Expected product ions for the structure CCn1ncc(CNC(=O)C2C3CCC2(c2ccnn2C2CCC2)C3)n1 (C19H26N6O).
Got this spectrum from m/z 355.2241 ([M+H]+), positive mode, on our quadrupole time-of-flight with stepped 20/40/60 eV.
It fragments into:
110.0718 16
131.0619 4
133.0768 40
145.0772 5
147.0923 9
175.0873 22
187.1237 12
201.1392 5
229.1343 26
283.1674 11
301.1782 16
355.2251 100
Ion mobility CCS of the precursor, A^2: 189.7
